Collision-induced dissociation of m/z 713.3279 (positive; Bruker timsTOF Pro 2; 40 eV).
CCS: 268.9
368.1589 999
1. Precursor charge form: [2M+Na]+
2. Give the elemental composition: C18H23N3O4
3. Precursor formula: C36H46N6NaO8+
4. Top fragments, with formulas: 368.1589 C18H23N3NaO4+
